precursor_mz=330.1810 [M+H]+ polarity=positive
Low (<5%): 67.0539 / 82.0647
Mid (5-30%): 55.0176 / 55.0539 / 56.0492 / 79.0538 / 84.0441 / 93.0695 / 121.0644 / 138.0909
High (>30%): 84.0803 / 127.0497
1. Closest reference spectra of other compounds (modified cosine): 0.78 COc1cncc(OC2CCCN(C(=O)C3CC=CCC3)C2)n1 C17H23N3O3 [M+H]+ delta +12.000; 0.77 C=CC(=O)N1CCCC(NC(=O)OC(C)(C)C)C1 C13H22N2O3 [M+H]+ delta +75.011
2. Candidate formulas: C18H23N3O3 (-0.7 ppm), C13H23F4N3O2 (+3.3 ppm), C13H26F3N3OS (-3.5 ppm); 17 CHNOPSFCl formulas within 5 ppm
3. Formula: C18H23N3O3
4. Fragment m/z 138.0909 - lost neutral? C10H12N2O2
5. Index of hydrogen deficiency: 9
6. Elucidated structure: COc1cnc(OC2CCN(C(=O)C3CC4C=CC3C4)CC2)nc1
7. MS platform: Orbitrap ID-X
8. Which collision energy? 60% (normalized)
